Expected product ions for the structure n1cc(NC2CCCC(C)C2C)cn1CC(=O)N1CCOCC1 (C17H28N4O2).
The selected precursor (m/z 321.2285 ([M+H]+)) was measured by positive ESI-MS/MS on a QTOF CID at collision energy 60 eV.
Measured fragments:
#mz|RA
96.0561|1.00
100.0761|0.58
80.0502|0.54
147.0928|0.37
69.0451|0.34
95.0603|0.29
122.0703|0.28
69.0704|0.27
88.0758|0.15
111.1182|0.15
107.0598|0.14
81.0704|0.12
